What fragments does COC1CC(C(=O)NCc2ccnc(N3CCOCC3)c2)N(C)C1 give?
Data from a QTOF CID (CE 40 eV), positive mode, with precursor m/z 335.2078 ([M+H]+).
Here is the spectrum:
1) 82.0657,932 "C5H8N+"
2) 114.0920,999 "C6H12NO+"
3) 192.1145,56 "C10H14N3O+"
